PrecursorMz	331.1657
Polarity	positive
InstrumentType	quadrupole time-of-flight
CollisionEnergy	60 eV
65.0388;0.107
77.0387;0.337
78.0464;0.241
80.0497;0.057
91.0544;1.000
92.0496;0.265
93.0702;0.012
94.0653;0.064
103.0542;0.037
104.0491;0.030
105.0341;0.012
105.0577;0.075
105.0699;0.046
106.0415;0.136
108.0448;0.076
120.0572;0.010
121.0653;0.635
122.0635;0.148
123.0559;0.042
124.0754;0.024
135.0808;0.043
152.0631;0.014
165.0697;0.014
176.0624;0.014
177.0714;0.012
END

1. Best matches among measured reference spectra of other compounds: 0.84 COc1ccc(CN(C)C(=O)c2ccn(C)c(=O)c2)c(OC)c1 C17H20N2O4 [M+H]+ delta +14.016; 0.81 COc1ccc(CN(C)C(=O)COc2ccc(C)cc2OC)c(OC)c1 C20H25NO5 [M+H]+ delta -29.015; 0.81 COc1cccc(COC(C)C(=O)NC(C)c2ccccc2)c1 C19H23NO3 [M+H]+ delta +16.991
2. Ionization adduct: [M+H]+
3. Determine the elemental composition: C18H22N2O4
4. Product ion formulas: 121.0653 C8H9O+; 108.0448 C6H6NO+; 106.0415 C7H6O+; 92.0496 C6H6N+; 91.0544 C7H7+; 78.0464 C6H6+; 77.0387 C6H5+; 65.0388 C5H5+
5. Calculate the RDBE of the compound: 9
6. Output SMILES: COc1cccc(COC(C)C(=O)NCc2cccnc2OC)c1
7. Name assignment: 2-[(3-methoxyphenyl)methoxy]-N-[(2-methoxypyridin-3-yl)methyl]propanamide
